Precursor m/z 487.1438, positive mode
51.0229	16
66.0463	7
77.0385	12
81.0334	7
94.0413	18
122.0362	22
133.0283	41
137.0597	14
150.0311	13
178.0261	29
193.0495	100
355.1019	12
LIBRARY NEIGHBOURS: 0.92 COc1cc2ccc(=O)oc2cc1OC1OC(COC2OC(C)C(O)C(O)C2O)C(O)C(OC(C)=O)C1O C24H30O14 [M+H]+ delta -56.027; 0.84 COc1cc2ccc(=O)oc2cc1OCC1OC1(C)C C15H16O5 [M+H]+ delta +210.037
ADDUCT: [M+H]+
FORMULA: C21H26O13
DIAGNOSTIC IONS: 77.0385 = phenyl
NP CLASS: Shikimates and Phenylpropanoids > Coumarins > Simple coumarins
GROUPS: alcohol; methoxy; glycoside; benzene ring
SMILES: C1(O)C(O)C(COC2OCC(O)C(O)C2O)OC(Oc2cc3oc(=O)ccc3cc2OC)C1O
NAME: Fabiatrin
MAIN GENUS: Atractylodes
INSTRUMENT: Orbitrap ID-X, MSn scans merged into one pseudo-MS2
COLLISION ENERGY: NCE 15/20/40/60 merged
